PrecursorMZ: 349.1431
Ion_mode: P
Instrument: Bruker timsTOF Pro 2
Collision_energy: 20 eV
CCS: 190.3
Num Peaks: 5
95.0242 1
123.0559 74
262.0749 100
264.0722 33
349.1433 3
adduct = [M+H]+
candidate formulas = C12H18F2N6O4 (+0.2 ppm), C8H23ClFN8O2P (+1.2 ppm), C17H21ClN4O2 (+1.5 ppm), C11H25FN2O7S (-2.4 ppm); 82 CHNOPSFCl formulas within 10 ppm
formula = C17H21ClN4O2
neutral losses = C4H9NO (morpholine) to 262.0749
groups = amide, tertiary amine, benzene ring, morpholine, pyrazole, aryl chloride
name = N-{3-chloro-4-[(morpholin-4-yl)methyl]phenyl}-1-ethyl-1H-pyrazole-4-carboxamide
smiles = CCn1cc(C(=O)Nc2ccc(CN3CCOCC3)c(Cl)c2)cn1
